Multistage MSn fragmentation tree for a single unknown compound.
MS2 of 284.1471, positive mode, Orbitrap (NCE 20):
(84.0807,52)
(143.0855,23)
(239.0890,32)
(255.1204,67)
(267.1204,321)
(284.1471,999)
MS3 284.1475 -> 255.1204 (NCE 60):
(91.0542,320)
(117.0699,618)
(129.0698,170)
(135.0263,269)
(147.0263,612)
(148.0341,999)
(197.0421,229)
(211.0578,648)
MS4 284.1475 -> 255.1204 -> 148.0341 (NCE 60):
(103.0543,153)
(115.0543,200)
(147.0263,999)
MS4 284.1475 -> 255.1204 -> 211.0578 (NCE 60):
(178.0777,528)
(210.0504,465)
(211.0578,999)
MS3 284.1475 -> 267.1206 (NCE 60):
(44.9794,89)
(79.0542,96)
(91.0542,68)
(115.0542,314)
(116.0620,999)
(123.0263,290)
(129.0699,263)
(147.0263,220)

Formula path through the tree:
C18H22NS+ -(CH3N)-> C17H19S+ -(C8H11)-> C9H8S+
C18H22NS+ -(CH3N)-> C17H19S+ -(C3H8)-> C14H11S+
C18H22NS+ -(H3N)-> C18H19S+
What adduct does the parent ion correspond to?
[M+H]+
What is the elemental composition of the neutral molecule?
C18H21NS
Structure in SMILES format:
c1cc(C)ccc1Sc1ccccc1C1CCNCC1
Identified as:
Tedatioxetine
